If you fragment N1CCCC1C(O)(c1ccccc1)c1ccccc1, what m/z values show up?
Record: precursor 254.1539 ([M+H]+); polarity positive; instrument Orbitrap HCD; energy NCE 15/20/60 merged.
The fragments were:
**intense [> 30 %]** 236.1435	130.0650
**moderate [5–30 %]** 254.1543	167.0855	91.0540	117.0571	158.0963	179.0855
**faint [≤ 5 %]** 178.0777	206.0964	115.0541	208.1121	165.0699	152.0619	191.0855
